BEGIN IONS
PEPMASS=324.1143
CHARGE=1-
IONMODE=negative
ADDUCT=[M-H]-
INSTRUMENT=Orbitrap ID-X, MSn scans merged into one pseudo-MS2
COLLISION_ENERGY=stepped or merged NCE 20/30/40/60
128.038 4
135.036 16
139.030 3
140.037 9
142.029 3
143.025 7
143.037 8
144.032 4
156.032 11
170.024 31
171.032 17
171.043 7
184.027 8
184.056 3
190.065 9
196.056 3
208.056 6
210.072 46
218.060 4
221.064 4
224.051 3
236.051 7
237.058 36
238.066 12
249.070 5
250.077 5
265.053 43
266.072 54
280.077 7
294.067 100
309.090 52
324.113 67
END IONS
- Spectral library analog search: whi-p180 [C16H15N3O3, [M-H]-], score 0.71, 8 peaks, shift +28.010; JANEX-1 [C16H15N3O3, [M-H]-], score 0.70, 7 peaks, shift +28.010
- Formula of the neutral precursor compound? C18H16FN3O2
- Composition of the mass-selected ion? C18H15FN3O2-
- Note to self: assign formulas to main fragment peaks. 309.090 C17H12FN3O2-, 294.067 C16H9FN3O2-, 250.077 C15H9FN3-, 140.037 C9H4N2-
- Classification: Anisoles
- Which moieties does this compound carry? methoxy, aniline nitrogen, benzene ring, pyrazole, aryl fluoride
- 2D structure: n1[nH]c2c(c1Nc1cccc(F)c1)Cc1cc(OC)c(OC)cc1-2
